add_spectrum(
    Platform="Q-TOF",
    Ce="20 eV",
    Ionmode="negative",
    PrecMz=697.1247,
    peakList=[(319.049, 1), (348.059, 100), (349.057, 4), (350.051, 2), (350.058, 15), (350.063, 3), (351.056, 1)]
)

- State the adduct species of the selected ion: [2M-H]-
- Which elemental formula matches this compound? C16H16ClN3O2S
